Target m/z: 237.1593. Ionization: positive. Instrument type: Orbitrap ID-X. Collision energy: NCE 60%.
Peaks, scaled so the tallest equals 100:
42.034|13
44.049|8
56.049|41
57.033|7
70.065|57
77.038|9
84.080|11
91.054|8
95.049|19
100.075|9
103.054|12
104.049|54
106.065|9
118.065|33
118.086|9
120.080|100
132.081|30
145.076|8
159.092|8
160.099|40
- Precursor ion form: [M+H]+
- From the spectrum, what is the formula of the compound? C13H20N2O2
- Predicted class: Organoheterocyclic compounds > Diazinanes > Piperazines
- Proposed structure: OCC(O)CN1CCN(c2ccccc2)CC1
